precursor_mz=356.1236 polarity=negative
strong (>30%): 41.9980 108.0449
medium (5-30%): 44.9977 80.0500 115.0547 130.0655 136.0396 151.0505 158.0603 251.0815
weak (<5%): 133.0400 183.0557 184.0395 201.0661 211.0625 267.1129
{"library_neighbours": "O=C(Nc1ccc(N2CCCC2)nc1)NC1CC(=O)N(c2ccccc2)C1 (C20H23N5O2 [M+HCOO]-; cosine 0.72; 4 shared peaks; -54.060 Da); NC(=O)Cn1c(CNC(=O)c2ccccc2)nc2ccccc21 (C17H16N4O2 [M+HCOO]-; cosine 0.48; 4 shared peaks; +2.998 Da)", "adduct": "[M+HCOO]-", "formula": "C17H17N3O3", "fragments": "108.0449 C6H6NO-, 80.0500 C5H6N-, 41.9980 CNO-", "smiles": "Cc1cc(C(=O)N2Cc3ccccc3CC2C(N)=O)cc(=O)[nH]1", "name": "(3S)-2-(2-hydroxy-6-methylpyridine-4-carbonyl)-1,2,3,4-tetrahydroisoquinoline-3-carboxamide", "instrument": "Orbitrap ID-X", "collision_energy": "NCE 60"}
